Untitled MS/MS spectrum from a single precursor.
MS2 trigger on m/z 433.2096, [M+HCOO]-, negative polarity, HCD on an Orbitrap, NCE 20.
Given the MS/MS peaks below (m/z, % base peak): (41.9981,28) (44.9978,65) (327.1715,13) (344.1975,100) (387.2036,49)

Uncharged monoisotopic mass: 388.2111. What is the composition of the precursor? C21H29N4O6-. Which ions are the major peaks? 387.2036 C20H27N4O4-; 344.1975 C19H26N3O3-; 327.1715 C19H23N2O3-; 41.9981 CNO-. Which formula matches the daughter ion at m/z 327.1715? C19H23N2O3-. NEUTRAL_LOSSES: CH2O2 (formic acid from the adduct) to 387.2036. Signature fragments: 41.9981 = cyanate. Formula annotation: C20H28N4O4. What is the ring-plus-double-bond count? 9. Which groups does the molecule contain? amide; methoxy; urea; benzene ring; pyrrolidine. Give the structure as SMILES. COc1cc(C)ccc1C(=O)N1CCC2(NC(=O)CCNC(N)=O)CCCC12.
